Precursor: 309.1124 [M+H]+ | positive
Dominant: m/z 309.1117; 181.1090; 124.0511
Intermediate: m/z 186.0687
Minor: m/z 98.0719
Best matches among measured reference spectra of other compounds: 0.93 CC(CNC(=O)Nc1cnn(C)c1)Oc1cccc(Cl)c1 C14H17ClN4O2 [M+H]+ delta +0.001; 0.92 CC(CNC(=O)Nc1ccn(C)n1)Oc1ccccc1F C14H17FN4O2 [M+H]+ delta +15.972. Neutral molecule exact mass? 308.1040. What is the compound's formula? C14H17ClN4O2. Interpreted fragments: 186.0687 C9H13ClNO+; 181.1090 C8H13N4O+; 124.0511 C5H6N3O+; 98.0719 C4H8N3+. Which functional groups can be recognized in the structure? urea, benzene ring, pyrazole, aryl chloride. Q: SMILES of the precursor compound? CC(CNC(=O)Nc1cnn(C)c1)Oc1ccccc1Cl. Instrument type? Bruker timsTOF Pro 2. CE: 20 eV. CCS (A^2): 173.4.
